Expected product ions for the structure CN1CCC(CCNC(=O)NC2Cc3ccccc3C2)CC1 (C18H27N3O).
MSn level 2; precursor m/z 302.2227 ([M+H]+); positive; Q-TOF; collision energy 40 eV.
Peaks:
strong (>30%): 126.128 [C8H16N+] 169.134 [C9H17N2O+]
medium (5-30%): 117.071 [C9H9+]
weak (<5%): 115.055 [C9H7+] 98.097 [C6H12N+] 112.113 [C7H14N+]
CCS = 175.6
